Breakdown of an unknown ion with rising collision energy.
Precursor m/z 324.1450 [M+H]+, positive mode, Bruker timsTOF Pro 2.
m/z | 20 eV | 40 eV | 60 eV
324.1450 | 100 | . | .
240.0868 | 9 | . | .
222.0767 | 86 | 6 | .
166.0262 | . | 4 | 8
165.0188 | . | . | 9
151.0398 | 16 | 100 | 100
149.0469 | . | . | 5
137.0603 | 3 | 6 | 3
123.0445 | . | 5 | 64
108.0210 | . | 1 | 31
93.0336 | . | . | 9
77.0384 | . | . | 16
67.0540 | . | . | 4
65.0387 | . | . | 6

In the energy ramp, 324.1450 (C16H22NO6+) starts as the base peak and 151.0398 (C8H7O3+) ends as it.
FRAGMENTS: 222.0767 C11H12NO4+, 151.0398 C8H7O3+, 123.0445 C7H7O2+, 77.0384 C6H5+
FORMULA: C16H21NO6
SMILES: CNC(=O)COc1ccc(C(=O)OCC2(C)COC2)cc1OC
